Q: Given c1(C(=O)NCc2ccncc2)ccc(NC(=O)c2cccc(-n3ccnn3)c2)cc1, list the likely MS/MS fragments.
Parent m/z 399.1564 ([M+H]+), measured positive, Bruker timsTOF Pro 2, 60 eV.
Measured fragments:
mz 75.0233 abund 162 "C6H3+"
mz 89.0390 abund 189 "C7H5+"
mz 107.0611 abund 144 "C6H7N2+"
mz 116.0499 abund 999 "C8H6N+"
mz 121.0292 abund 125
mz 144.0447 abund 863
mz 168.0445 abund 148
mz 196.0393 abund 244
